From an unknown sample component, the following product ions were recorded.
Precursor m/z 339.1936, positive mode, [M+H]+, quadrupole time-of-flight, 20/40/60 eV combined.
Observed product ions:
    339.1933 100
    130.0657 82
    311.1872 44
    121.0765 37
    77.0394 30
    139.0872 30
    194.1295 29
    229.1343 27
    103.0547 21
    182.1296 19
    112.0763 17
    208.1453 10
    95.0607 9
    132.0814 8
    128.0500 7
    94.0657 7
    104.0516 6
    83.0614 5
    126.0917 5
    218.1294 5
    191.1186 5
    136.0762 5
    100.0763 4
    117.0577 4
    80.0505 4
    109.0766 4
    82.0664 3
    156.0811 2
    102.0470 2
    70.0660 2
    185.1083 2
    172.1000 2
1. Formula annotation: C18H22N6O
2. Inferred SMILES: Cc1cnn(CC2CN(Cc3cn(-c4ccccc4)nn3)CCO2)c1
